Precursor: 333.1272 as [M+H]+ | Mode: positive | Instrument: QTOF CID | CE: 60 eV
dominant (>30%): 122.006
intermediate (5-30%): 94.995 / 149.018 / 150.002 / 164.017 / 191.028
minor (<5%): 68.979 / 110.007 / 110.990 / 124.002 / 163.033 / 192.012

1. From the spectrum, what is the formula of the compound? C17H20N2O3S
2. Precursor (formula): C17H21N2O3S+
3. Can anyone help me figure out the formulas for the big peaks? 191.028 C9H7N2OS+, 164.017 C8H6NOS+, 150.002 C7H4NOS+, 149.018 C7H5N2S+, 122.006 C6H4NS+
4. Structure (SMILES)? Cc1oc(-c2cccs2)nc1C(=O)N1CCOC2CCCCC21
